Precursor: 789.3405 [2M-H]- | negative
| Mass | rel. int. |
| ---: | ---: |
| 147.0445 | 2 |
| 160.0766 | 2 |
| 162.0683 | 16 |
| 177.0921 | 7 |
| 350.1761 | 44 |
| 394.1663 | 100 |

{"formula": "C23H25NO5", "fragments": "394.1663 C23H24NO5-, 350.1761 C22H24NO3-, 162.0683 C10H10O2-", "rdbe": "12", "smiles": "COc1cc2c(cc1OC)C(CC(=O)O)N(C(=O)c1ccc3c(c1)CCC3)CC2", "instrument": "Bruker timsTOF Pro 2", "collision_energy": "20/40/60 eV combined", "ccs": "269.9"}
